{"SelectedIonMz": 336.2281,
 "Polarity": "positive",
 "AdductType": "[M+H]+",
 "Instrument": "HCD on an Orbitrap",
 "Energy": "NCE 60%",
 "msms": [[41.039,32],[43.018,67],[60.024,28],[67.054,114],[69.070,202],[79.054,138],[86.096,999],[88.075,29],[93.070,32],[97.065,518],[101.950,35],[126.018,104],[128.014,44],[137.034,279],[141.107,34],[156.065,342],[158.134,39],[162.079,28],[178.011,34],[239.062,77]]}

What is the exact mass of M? 335.2209
Assign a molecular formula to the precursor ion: C18H30N3O3+
Can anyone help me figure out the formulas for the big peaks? 137.034 C6H5N2O2+; 97.065 C6H9O+; 86.096 C5H12N+
Assign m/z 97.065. C6H9O+
If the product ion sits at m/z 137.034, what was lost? C12H25NO
Composition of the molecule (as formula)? C18H29N3O3
Anyone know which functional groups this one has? amide; tertiary amine; piperidine
Compound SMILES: CC(C)c1cc(C(=O)NCC2(N3CCCCC3)CCOCC2)no1
